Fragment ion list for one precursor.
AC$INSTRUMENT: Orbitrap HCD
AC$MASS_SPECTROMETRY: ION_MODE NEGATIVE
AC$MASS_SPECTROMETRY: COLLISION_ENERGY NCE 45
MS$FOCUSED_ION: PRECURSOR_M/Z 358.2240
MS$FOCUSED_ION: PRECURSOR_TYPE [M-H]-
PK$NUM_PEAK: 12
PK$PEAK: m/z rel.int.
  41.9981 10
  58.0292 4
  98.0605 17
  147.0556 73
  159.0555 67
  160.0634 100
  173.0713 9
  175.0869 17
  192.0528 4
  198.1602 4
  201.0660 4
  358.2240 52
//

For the [M-H]- case the neutral comes to 358.2240 + 1.0073 = 359.2313 Da.
Mass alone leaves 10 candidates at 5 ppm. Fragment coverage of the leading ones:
C19H37NOS2 -1.1 ppm, 10%
C14H29F4N5O +1.3 ppm, 13%
C18H33NO6 +1.4 ppm, 10%
C19H29N5O2 -2.4 ppm, 100%
C10H31FN9O2P -2.7 ppm, 13%
The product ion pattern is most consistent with C19H29N5O2 (mass error -2.4 ppm, RDBE 8).
Taking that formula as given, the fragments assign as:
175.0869 C10H11N2O-, loss of C9H17N3O
159.0555 C9H7N2O-, loss of C10H21N3O
147.0556 C8H7N2O-, loss of C11H21N3O
98.0605 C5H8NO-, loss of C14H20N4O
41.9981 CNO-, loss of C18H28N4O; cyanate
The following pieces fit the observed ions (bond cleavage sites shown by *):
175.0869 *CCc1c(C)[nH]c(=O)c(C#N)c1C
159.0555 *Cc1c(C)[nH]c(=O)c(C#N)c1C
147.0556 *c1c(C)[nH]c(=O)c(C#N)c1C
98.0605 *CC(=O)NCC(*)C
Identified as Cc1[nH]c(=O)c(C#N)c(C)c1CCC(=O)NCC(C)N1CCN(C)CC1 (molecular formula C19H29N5O2).
